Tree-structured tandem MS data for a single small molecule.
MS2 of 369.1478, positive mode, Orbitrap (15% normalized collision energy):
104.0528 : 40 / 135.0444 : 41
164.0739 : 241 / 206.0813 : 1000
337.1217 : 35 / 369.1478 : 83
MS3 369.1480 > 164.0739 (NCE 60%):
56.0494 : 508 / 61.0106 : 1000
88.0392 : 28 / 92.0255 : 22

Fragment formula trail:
C17H25N2O5S+ -(C11H11NO3)-> C6H14NO2S+
Q: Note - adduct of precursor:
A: [M+H]+
Q: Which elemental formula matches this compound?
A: C17H24N2O5S
Q: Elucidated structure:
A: COC(=O)C(CCSC)NC(=O)CCNC(=O)c1cccc(OC)c1
